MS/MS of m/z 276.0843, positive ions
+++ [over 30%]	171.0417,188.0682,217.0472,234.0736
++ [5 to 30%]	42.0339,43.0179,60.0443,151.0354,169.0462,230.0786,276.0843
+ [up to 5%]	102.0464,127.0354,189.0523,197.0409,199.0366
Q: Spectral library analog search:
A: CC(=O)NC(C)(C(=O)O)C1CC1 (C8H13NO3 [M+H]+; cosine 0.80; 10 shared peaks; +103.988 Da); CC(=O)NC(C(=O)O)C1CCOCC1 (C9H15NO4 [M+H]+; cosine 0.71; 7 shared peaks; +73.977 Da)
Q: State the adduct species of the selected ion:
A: [M+H]+
Q: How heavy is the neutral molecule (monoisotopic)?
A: 275.0769
Q: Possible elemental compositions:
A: C12H12F3NO3 (+0.3 ppm), C18H13NS (+0.6 ppm), C9H13F4NO4 (-3.8 ppm), C15H11F2NO2 (+4.5 ppm), C7H16ClF2N5S (-4.6 ppm); 18 CHNOPSFCl formulas within 5 ppm
Q: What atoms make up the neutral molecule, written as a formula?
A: C12H12F3NO3
Q: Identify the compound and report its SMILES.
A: CC(=O)NC(C)(C(=O)O)c1cccc(C(F)(F)F)c1
Q: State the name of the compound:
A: 2-acetamido-2-[3-(trifluoromethyl)phenyl]propanoic acid
Q: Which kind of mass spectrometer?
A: Orbitrap ID-X
Q: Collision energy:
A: NCE 15/20/60 merged
